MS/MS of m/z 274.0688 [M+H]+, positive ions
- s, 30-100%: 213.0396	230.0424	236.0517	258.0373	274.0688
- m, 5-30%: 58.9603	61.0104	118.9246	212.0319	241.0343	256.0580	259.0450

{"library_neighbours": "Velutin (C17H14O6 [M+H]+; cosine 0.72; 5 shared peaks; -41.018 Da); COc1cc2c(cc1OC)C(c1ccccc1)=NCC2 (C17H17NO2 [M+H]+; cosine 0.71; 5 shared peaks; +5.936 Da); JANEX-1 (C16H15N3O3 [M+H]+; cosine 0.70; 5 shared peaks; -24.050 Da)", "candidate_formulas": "C12H10F3NO3 (+0.9 ppm), C9H15Cl2F2N3 (+1.5 ppm), C9H20ClNO2S2 (-3.2 ppm); 20 CHNOPSFCl formulas within 5 ppm", "formula": "C12H10F3NO3", "precursor_ion": "C12H11F3NO3+", "fragments": "258.0373 C11H7F3NO3+; 236.0517 C12H8F2NO2+; 230.0424 C10H7F3NO2+; 213.0396 C10H6F3NO+; 212.0319 C10H5F3NO+", "smiles": "COc1cc2[nH]c(=O)cc(C(F)(F)F)c2cc1OC", "instrument": "Orbitrap ID-X", "collision_energy": "NCE 60"}
